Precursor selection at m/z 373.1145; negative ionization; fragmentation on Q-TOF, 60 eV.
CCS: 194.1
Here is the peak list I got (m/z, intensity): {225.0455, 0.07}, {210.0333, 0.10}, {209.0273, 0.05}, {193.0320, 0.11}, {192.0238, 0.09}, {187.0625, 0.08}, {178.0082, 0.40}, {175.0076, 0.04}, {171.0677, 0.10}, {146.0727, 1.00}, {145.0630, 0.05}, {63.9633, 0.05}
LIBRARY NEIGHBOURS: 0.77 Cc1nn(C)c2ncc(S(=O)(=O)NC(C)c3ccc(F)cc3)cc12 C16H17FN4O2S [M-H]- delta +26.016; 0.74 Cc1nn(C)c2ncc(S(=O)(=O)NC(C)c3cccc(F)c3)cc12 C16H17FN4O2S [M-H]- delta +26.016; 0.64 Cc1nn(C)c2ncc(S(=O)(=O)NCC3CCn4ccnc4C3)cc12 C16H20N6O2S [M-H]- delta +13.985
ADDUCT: [M-H]-
CANDIDATE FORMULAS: C11H19N8O5P (+0.5 ppm), C18H19FN4O2S (+1.3 ppm), C15H25F3O3S2 (+5.5 ppm), C13H17ClF2N8O (+9.6 ppm); 119 CHNOPSFCl formulas within 10 ppm
FORMULA: C18H19FN4O2S
SMILES: O=S(=O)(NC1CC(c2cccc(F)c2)C1)c1cnc2c(c1)c(C)nn2C
